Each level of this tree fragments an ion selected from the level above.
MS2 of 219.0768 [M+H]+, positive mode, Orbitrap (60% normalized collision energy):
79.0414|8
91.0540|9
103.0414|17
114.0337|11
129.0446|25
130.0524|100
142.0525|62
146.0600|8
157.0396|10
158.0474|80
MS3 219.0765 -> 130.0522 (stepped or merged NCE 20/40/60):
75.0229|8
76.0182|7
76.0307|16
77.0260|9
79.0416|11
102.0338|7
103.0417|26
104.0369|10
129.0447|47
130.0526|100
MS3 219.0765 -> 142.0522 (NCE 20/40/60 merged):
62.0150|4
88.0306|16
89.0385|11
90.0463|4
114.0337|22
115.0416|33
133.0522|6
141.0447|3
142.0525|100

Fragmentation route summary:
C11H11N2O3+ -(C3H5O3)-> C8H6N2+
C11H11N2O3+ -(C2H5O3)-> C9H6N2+
Proposed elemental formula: C11H10N2O3. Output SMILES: c1cn(-c2ccc(OC)cc2)nc1C(=O)O.
